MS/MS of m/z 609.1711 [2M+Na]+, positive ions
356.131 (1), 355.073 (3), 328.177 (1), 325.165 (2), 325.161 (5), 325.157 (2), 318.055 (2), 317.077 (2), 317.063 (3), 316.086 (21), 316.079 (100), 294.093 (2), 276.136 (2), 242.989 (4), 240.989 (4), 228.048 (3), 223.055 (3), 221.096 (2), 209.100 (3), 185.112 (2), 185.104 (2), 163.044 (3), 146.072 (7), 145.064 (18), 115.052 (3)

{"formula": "C14H15NO6", "fragments": "316.079 C14H15NNaO6+; 145.064 C10H9O+", "smiles": "O=C(O)C1CN(C(=O)c2ccc3c(c2)OCCO3)CCO1", "instrument": "Bruker timsTOF Pro 2", "collision_energy": "40 eV", "ccs": "237.4"}
